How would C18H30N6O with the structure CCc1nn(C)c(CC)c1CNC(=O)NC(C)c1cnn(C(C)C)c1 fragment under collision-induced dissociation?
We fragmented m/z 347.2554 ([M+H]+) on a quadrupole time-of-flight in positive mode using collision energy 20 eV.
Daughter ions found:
peak 137.108 I=12.8
peak 139.124 I=70.7
peak 151.124 I=42.3
peak 168.139 I=2.8
peak 194.130 I=8.0
peak 209.140 I=3.2
peak 237.172 I=4.0
peak 347.256 I=100.0
